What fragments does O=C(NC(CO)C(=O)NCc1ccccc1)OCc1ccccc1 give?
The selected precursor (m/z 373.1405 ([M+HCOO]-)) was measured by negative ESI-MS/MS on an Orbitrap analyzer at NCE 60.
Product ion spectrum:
**over 30%** 41.9980; 189.0660
**5 to 30%** 44.9977
**up to 5%** 104.0500; 161.0712
